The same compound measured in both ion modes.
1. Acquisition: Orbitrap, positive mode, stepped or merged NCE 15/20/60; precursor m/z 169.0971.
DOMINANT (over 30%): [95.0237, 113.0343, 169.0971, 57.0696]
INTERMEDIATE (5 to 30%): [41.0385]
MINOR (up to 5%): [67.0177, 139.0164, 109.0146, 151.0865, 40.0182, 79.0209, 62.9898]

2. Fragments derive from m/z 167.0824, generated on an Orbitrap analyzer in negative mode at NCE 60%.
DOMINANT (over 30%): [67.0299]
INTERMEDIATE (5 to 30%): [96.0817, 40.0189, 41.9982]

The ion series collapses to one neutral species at 168.0898 from 169.0971 as [M+H]+; 168.0897 from 167.0824 as [M-H]-.
{"formula": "C8H12N2O2", "fragments": "from the [M+H]+ precursor, 113.0343 C4H5N2O2+, 95.0237 C4H3N2O+, 57.0696 C4H9+, 41.0385 C3H5+", "smiles": "CC(C)Cn1nccc1C(=O)O", "name": "1-ISOBUTYL-1H-PYRAZOLE-5-CARBOXYLIC ACID"}
